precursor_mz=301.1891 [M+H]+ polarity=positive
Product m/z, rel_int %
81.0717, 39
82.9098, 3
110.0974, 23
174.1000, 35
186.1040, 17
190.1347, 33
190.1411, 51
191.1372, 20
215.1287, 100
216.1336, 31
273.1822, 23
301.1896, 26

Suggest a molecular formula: C14H20N8
Proposed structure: c1(N2CC(c3nc(C4CC4)n[nH]3)C(C3CC3)C2)nnnn1C
Which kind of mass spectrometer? Bruker timsTOF Pro 2
CE: 20 eV
CCS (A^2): 164.1
